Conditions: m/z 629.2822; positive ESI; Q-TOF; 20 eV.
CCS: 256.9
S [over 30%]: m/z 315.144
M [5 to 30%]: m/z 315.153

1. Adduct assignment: [2M+H]+
2. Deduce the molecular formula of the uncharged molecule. C16H18N4O3
3. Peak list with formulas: 315.144 C16H19N4O3+
